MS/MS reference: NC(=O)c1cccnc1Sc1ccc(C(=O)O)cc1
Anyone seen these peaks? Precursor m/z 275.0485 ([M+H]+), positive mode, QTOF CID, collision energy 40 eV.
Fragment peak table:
+++ (above 30% of base peak): 186.0375 [C11H8NS+] 214.0323 [C12H8NOS+]
++ (5-30%): 78.0337 [C5H4N+] 115.0545 153.0122 [C6H5N2OS+] 182.0613 184.0220 [C11H6NS+] 185.0291 187.0212 212.0161 [C12H6NOS+] 240.0111 [C13H6NO2S+] 258.0220 [C13H8NO3S+]
CCS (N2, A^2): 161.5
